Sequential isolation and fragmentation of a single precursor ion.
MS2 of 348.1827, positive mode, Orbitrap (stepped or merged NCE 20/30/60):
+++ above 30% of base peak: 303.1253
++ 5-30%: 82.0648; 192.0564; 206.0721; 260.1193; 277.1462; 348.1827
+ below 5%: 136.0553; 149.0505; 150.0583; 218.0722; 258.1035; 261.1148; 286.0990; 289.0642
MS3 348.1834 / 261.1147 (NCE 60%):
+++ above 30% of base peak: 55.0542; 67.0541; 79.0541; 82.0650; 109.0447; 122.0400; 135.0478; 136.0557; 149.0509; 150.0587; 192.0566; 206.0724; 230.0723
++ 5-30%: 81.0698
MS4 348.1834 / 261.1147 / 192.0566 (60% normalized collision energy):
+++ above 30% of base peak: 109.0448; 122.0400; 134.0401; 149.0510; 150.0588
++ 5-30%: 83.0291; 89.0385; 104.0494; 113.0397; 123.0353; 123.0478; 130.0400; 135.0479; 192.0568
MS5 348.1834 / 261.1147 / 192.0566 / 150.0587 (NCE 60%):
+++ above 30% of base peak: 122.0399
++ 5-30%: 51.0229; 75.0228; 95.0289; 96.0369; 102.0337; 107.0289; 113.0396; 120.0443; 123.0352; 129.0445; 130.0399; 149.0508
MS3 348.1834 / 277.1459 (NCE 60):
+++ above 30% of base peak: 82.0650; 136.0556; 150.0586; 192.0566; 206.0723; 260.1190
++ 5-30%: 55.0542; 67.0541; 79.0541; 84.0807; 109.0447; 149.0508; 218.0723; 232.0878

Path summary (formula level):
C17H23FN5O2+, minus C4H9NO gives C13H14FN4O+, minus C4H7N gives C9H7FN3O+, minus CNO gives C8H7FN2+
C17H23FN5O2+, minus C3H5NO gives C14H18FN4O+
adduct	[M+H]+
formula	C17H22FN5O2
smiles	CCNC(=O)N1CCC(Cc2n[nH]c(=O)n2-c2ccccc2F)CC1
